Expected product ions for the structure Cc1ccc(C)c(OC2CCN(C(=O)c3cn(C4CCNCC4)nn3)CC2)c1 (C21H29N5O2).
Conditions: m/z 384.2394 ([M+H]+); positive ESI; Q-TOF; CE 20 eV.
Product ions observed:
82.066|0.22 (C5H8N+)
84.081|1.00 (C5H10N+)
151.087|0.45
153.103|0.11
179.093|0.07 (C8H11N4O+)
204.139|0.06 (C13H18NO+)
206.155|0.90 (C13H20NO+)
262.167|0.13 (C13H20N5O+)
273.161|0.15
301.173|0.51
302.170|0.06
384.241|0.94 (C21H30N5O2+)
